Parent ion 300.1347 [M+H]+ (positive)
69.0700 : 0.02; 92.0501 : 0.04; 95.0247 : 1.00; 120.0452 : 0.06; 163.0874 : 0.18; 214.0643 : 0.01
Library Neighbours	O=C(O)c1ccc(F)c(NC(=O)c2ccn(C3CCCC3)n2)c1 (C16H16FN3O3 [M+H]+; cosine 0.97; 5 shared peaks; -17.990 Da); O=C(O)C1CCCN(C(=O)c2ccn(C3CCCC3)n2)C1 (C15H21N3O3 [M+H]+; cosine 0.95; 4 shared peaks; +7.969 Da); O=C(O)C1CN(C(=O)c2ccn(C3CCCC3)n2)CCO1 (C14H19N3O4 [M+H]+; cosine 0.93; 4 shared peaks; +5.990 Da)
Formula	C16H17N3O3
Fragments	163.0874 C9H11N2O+, 120.0452 C7H6NO+, 95.0247 C4H3N2O+, 92.0501 C6H6N+
Name	3-(1-cyclopentyl-1H-pyrazole-3-amido)benzoic acid
Smiles	n1c(C(=O)Nc2cccc(C(=O)O)c2)ccn1C1CCCC1
Instrument	Bruker timsTOF Pro 2
Collision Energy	40 eV
Ccs	176.8
